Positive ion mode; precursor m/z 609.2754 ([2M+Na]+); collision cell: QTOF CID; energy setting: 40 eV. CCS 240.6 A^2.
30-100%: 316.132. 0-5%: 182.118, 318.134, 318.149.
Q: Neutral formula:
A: C16H20FNO3
Q: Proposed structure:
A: c1ccc(OCCCC(=O)N2CC(O)C3(CC3)C2)c(F)c1
